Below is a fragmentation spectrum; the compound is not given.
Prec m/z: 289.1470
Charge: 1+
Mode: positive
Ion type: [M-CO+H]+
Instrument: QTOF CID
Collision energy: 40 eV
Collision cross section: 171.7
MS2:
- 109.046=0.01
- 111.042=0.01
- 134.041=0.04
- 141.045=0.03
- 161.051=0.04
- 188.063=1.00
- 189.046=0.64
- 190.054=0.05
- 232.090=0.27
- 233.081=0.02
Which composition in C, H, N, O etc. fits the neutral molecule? C16H17FN4O2
Elucidated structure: CC1(C)C(=O)NCCN1C(=O)c1ccn(-c2ccc(F)cc2)n1
